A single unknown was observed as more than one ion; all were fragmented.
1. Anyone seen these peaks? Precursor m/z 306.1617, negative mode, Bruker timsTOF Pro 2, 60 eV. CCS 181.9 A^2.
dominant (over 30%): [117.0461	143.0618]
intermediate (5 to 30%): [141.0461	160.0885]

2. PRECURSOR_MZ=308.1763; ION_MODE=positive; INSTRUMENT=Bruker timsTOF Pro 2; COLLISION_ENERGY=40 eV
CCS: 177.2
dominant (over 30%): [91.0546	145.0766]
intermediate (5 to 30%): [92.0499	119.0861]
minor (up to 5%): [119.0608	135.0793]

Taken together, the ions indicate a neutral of 307.1690 from 306.1617 as [M-H]-; 307.1690 from 308.1763 as [M+H]+.
1. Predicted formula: C19H21N3O
2. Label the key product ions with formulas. from the [M+H]+ precursor, 145.0766 C9H9N2+, 119.0861 C9H11+, 119.0608 C7H7N2+, 92.0499 C6H6N+, 91.0546 C7H7+
3. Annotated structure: CCC(C(=O)NC(C)c1nc2ccccc2[nH]1)c1ccccc1
